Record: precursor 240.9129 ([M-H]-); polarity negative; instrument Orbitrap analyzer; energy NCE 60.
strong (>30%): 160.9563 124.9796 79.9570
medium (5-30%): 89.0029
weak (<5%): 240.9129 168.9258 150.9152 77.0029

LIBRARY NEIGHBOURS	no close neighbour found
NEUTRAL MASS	241.9207
CANDIDATE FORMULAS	C5H4ClO5PS (-1.6 ppm), C6H4Cl2O4S (-2.3 ppm), C7H5Cl2FS2 (+3.3 ppm)
FORMULA	C6H4Cl2O4S
DIAGNOSTIC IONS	79.9570 = SO3 radical anion
SMILES	O=S(=O)(O)c1cc(Cl)cc(Cl)c1O
